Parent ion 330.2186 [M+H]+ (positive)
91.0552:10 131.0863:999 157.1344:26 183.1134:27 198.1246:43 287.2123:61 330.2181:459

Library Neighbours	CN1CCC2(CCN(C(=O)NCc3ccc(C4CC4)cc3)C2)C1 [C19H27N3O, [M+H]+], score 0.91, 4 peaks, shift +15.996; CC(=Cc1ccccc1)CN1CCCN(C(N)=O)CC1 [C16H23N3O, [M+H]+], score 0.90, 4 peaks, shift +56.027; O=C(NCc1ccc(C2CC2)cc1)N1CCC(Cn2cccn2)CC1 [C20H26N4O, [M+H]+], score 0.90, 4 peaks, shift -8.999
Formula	C19H27N3O2
Precursor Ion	C19H28N3O2+
Smiles	O=C(NCc1ccc(C2CC2)cc1)N1CCC(N2CCOCC2)C1
Instrument	Bruker timsTOF Pro 2
Collision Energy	20 eV
Ccs	176.8
